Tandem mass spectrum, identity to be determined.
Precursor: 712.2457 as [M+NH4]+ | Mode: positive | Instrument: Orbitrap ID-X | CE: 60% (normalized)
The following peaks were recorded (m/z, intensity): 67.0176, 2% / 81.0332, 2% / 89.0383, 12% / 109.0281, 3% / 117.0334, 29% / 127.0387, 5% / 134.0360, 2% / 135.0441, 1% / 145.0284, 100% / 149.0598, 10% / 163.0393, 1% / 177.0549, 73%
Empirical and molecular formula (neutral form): C32H38O17
Resolved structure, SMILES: COc1cc(C=CC(=O)OCC2OC(CO)(OC3OC(CO)C(O)C(O)C3O)C(OC(=O)C=Cc3ccc(O)c(OC)c3)C2O)ccc1O
Compound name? helonioside A
